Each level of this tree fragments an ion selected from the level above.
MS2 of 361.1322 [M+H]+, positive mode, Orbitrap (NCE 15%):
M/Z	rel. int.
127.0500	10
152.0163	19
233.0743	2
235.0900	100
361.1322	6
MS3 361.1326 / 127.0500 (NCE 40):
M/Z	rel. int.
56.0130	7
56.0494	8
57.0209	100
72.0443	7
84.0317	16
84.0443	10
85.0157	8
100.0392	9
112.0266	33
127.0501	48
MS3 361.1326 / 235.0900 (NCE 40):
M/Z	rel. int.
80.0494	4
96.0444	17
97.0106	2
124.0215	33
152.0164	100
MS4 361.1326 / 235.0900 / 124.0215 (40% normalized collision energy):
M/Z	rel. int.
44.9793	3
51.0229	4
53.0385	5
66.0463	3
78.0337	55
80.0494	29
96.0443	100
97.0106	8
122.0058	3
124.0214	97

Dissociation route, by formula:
C17H21N4O3S+, minus C12H14N2OS gives C5H7N2O2+
C17H21N4O3S+, minus C5H6N2O2 gives C12H15N2OS+, minus C6H9NO gives C6H6NS+
Q: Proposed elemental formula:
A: C17H20N4O3S
Q: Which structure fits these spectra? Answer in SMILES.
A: COc1cnc(OC2CCN(C(=O)c3cccnc3SC)CC2)nc1
Q: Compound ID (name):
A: 5-methoxy-2-({1-[2-(methylsulfanyl)pyridine-3-carbonyl]piperidin-4-yl}oxy)pyrimidine
